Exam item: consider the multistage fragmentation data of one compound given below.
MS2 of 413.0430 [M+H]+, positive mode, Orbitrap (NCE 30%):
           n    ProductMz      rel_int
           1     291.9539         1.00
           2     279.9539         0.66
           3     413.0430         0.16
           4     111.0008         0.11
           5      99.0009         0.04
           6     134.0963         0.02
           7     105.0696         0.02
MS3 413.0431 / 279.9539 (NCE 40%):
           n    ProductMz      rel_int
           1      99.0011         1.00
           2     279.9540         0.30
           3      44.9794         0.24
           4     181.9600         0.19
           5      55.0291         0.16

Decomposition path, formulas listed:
C19H18BrN4S+, minus C9H11N gives C10H7BrN3S+
FORMULA: C19H17BrN4S
SMILES: c1ccccc1CCNCc1cn2c(-c3ccc(Br)cc3)nnc2s1
